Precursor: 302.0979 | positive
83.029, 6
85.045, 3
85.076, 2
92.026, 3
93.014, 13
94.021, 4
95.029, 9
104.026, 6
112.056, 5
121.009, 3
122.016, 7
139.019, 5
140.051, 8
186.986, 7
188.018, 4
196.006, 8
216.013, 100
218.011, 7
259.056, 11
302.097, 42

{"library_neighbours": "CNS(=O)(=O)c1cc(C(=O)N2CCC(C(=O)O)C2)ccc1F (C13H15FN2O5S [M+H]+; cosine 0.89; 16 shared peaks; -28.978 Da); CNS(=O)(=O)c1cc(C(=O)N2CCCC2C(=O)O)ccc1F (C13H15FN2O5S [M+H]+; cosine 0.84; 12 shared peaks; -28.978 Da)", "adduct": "[M+H]+", "formula": "C12H16FN3O3S", "rdbe": "6", "smiles": "CNS(=O)(=O)c1cc(C(=O)N2CCNCC2)ccc1F", "name": "2-fluoro-N-methyl-5-(piperazine-1-carbonyl)benzene-1-sulfonamide", "instrument": "Bruker timsTOF Pro 2", "collision_energy": "20/40/60 eV combined", "ccs": "177.1"}
